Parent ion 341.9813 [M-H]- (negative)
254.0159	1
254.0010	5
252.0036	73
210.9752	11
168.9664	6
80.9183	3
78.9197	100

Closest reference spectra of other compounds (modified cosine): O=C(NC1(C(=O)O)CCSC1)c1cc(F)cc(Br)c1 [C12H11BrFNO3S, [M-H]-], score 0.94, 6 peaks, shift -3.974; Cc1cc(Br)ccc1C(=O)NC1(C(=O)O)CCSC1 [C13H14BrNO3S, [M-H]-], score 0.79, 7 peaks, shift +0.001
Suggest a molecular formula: C13H14BrNO3S
Determine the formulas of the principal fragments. 252.0036 C11H11BrNO-; 168.9664 C7H6Br-; 78.9197 Br-
Precursor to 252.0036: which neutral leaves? C2H2O2S
Diagnostic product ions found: 78.9197 = bromide
Resolved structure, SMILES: C(=O)(O)C1(NC(=O)c2cccc(Br)c2C)CCSC1
Instrument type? Bruker timsTOF Pro 2
Collision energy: 40 eV
Collision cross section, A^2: 171.3
